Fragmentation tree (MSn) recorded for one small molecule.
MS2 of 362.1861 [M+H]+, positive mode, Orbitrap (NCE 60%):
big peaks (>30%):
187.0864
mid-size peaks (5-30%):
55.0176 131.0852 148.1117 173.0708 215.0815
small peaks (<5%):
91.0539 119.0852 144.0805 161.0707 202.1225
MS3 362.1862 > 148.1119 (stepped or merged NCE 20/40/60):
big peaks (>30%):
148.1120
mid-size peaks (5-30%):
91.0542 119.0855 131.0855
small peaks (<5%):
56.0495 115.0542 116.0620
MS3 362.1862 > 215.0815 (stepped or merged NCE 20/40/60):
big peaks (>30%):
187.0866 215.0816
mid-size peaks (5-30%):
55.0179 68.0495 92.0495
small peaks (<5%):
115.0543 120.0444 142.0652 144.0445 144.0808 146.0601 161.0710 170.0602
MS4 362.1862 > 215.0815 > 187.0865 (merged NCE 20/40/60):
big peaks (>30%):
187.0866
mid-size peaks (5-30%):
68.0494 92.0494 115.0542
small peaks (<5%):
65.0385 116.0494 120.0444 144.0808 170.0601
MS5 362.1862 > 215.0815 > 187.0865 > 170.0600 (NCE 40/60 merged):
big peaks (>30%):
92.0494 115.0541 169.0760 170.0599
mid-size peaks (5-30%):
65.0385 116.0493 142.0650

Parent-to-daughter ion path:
C22H24N3O2+ -(C12H10N2O2)-> C10H14N+
C22H24N3O2+ -(C10H13N)-> C12H11N2O2+ -(CO)-> C11H11N2O+ -(H3N)-> C11H8NO+
FORMULA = C22H23N3O2
SMILES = c1(=O)[nH]c(CCCC(=O)N2Cc3ccccc3C(C)C2)nc2ccccc12
